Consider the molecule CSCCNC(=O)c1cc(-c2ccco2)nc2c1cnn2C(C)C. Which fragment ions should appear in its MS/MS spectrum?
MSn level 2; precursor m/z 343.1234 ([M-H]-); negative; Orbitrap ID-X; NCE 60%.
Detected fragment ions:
MAJOR:
46.996 [CH3S-] 83.061 183.043 [C10H5N3O-]
MODERATE:
118.993 155.049 182.035 [C10H4N3O-] 184.050 [C10H6N3O-] 226.098 [C13H12N3O-]
